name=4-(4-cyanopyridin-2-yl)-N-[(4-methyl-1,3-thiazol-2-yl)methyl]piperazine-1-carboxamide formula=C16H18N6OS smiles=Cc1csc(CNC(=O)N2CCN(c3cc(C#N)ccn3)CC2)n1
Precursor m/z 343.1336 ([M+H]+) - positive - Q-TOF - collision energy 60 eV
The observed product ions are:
70.9966 0.06; 72.0037 0.10; 85.0118 0.05; 103.0302 0.14; 112.0224 1.00; 119.0616 0.05; 144.0568 0.02; 146.0721 0.22; 156.9872 0.02; 157.0636 0.03; 172.0870 0.04; 173.0821 0.04
CCS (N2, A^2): 184.1
